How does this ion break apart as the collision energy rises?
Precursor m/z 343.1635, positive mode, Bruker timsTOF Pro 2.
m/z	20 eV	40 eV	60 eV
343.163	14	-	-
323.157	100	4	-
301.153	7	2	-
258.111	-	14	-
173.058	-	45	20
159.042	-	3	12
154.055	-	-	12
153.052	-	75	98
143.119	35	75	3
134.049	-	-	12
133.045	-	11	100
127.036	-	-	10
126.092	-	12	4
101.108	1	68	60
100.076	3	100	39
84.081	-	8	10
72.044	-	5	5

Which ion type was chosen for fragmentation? [M+H]+
Neutral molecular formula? C17H21F3N2O2
Putative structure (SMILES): CC(=O)N1CCCN(C(=O)CCc2ccc(C(F)(F)F)cc2)CC1
